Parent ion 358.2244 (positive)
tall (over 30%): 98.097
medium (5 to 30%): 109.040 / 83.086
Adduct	[M+H]+
Formula	C19H27N5O2
Fragments	109.040 C5H5N2O+; 98.097 C6H12N+; 83.086 C6H11+
Smiles	Cn1cc(-c2nc(C3CCCCCN3C(=O)C3CCCCC3)no2)cn1
Instrument	Bruker timsTOF Pro 2
Collision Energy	40 eV
Ccs	189.9
